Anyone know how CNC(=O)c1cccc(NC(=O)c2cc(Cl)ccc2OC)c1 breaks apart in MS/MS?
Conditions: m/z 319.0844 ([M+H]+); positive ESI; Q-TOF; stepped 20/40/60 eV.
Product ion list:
ABUNDANT (> 30 %): m/z 288.043 [C15H11ClNO3+]; 169.006 [C8H6ClO2+]
LESS ABUNDANT (5–30 %): m/z 319.085 [C16H16ClN2O3+]; 125.987 [C6H3ClO+]; 111.000 [C6H4Cl+]
